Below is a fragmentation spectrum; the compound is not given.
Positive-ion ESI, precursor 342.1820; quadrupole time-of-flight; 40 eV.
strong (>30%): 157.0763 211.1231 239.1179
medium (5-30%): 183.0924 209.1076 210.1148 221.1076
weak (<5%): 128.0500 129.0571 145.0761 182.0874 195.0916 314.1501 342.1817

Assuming [M+H]+, subtracting the adduct gives 342.1820 - 1.0073 = 341.1747 Da for the neutral.
With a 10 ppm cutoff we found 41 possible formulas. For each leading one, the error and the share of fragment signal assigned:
C10H25FN7O3P +2.0 ppm, 95%
C19H23N3O3 +2.3 ppm, 99%
C17H20FN7 -5.0 ppm, 97%
Best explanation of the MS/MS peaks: C19H23N3O3 (+2.3 ppm, RDBE 10).
Candidate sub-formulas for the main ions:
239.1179 C15H15N2O+, loss of C4H9NO2
211.1231 C14H15N2+, loss of C5H9NO3
209.1076 C14H13N2+, loss of C5H11NO3
183.0924 C12H11N2+, loss of C7H13NO3
157.0763 C10H9N2+, loss of C9H15NO3
Final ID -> CCOC(=O)CNC(=O)C1CCN(c2ccc3ccccc3n2)CC1 | C19H23N3O3
